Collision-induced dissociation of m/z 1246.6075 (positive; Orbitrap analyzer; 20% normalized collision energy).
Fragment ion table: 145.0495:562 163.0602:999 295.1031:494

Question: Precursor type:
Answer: [M+NH4]+
Question: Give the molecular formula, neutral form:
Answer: C56H92O29
Question: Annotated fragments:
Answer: 295.1031 C11H19O9+; 163.0602 C6H11O5+; 145.0495 C6H9O4+
Question: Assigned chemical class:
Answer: Steroidal glycosides
Question: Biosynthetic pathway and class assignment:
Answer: Terpenoids; Steroids; Spirostane steroids
Question: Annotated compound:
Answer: Digitonin
Question: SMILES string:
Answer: CC1CCC2(OC1)OC1C(O)C3C4CCC5CC(OC6OC(CO)C(OC7OC(CO)C(O)C(OC8OCC(O)C(O)C8O)C7OC7OC(CO)C(O)C(OC8OC(CO)C(O)C(O)C8O)C7O)C(O)C6O)C(O)CC5(C)C4CCC3(C)C1C2C
Question: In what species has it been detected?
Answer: Digitalis purpurea, Digitalis lanata, Digitalis ferruginea, Digitalis ciliata
